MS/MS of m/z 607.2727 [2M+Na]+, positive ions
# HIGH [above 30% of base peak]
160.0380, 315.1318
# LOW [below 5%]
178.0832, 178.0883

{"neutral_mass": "292.1423", "formula": "C15H20N2O4", "groups": "carboxylic acid; amide; pyridine", "name": "3-[1-(6-methylpyridin-2-yl)-N-(oxan-4-yl)formamido]propanoic acid", "smiles": "Cc1cccc(C(=O)N(CCC(=O)O)C2CCOCC2)n1", "instrument": "Bruker timsTOF Pro 2", "collision_energy": "40 eV", "ccs": "237.4"}
